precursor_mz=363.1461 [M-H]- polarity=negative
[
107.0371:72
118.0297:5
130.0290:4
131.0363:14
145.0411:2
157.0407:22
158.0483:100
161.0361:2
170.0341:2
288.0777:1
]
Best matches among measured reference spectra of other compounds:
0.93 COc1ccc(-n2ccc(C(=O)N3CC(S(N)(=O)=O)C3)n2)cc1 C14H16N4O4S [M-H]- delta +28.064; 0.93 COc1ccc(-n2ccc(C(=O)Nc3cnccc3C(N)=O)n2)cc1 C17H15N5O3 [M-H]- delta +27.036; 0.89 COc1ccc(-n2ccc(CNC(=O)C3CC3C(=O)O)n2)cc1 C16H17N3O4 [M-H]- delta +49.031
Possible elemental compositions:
C20H20N4O3 (-0.5 ppm), C13H17FN10O2 (+3.8 ppm), C12H27ClF2N4O2S (+6.2 ppm); 80 CHNOPSFCl formulas within 10 ppm
From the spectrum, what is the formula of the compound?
C20H20N4O3
Major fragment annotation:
158.0483 C9H6N2O-, 157.0407 C9H5N2O-, 118.0297 C7H4NO-
Which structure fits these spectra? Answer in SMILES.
CCNC(=O)c1ccccc1NC(=O)c1ccn(-c2ccc(OC)cc2)n1
What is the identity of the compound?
N-[2-(ethylcarbamoyl)phenyl]-1-(4-methoxyphenyl)-1H-pyrazole-3-carboxamide
Which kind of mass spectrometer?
Bruker timsTOF Pro 2
Energy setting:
60 eV
Collision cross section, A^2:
267.1
